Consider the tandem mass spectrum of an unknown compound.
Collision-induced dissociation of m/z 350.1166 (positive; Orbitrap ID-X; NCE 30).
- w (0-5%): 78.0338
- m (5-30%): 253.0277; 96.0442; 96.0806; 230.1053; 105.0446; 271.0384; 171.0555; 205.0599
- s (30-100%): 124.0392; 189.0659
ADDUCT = [M+H]+
FORMULA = C16H19N3O4S
GROUPS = amide, alcohol, piperidine, thiophene
SMILES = C(=O)(Cc1nc(-c2cccs2)oc1C)N1CCC(O)(C(N)=O)CC1
